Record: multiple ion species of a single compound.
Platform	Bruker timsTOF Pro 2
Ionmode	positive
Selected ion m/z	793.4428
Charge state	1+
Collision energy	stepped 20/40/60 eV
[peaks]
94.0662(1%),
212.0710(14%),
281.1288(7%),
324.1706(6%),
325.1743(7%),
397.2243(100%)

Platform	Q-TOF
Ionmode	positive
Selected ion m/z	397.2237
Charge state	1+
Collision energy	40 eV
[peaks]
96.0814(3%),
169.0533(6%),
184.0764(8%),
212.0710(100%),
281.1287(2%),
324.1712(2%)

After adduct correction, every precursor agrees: 396.2178 from 793.4428 as [2M+H]+; 396.2164 from 397.2237 as [M+H]+.
What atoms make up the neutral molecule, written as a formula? C22H28N4O3. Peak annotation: from the [2M+H]+ precursor, 397.2243 C22H29N4O3+; 324.1706 C19H22N3O2+; 281.1288 C17H17N2O2+; 212.0710 C13H10NO2+. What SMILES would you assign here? COc1ccc(C(=O)NC2CCN(CC(=O)N(C)C)CC2)cc1-c1ccccn1.
